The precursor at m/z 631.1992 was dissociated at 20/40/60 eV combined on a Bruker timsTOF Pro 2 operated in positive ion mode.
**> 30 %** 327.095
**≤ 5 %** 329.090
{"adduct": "[2M+Na]+", "formula": "C16H17FN2OS", "rdbe": "9"}
